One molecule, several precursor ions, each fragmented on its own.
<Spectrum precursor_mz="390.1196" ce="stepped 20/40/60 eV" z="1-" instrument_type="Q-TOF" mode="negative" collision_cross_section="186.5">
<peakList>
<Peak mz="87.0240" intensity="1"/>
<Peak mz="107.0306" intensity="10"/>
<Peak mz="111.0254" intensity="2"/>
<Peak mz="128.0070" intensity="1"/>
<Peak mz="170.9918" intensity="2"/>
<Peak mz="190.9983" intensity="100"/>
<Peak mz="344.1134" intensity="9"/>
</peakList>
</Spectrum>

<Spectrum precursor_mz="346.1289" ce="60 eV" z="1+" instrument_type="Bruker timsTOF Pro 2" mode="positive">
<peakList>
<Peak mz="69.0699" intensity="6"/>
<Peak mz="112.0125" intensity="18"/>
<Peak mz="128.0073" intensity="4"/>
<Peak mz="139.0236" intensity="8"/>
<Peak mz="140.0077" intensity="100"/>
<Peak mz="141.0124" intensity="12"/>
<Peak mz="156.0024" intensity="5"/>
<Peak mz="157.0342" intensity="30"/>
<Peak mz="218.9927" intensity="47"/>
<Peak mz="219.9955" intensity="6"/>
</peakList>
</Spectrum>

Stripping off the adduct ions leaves 345.1214 from 390.1196 as [M+HCOO]-; 345.1216 from 346.1289 as [M+H]+.
{"formula": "C16H21F2NO3S", "fragments": "from the [M+H]+ precursor, 218.9927 C8H5F2O3S+, 140.0077 C7H2F2O+, 112.0125 C6H2F2+, 69.0699 C5H9+", "smiles": "CS(=O)(=O)c1ccc(F)c(C(=O)NC2CCCCCCC2)c1F"}
